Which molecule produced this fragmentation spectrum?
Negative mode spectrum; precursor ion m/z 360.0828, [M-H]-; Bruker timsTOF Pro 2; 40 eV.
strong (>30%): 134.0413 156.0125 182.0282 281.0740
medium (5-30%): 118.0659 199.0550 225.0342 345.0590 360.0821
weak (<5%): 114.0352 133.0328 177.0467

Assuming [M-H]-, what neutral mass results? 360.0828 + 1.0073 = 361.0901 Da.
Formula: C17H16FN3O3S, +1.2 ppm, RDBE 11 (one of 110 candidates at 10 ppm).
Explaining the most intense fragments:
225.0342 C9H9N2O3S-, loss of C8H6FN
182.0282 C8H8NO2S-, loss of C9H7FN2O
156.0125 C6H6NO2S-, loss of C11H9FN2O
134.0413 C8H5FN-, loss of C9H10N2O3S
118.0659 C8H8N-, loss of C9H7FN2O3S
Conclusion: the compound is CC(NC(=O)c1cc2cc(F)ccc2[nH]1)c1ccc(S(N)(=O)=O)cc1, formula C17H16FN3O3S.
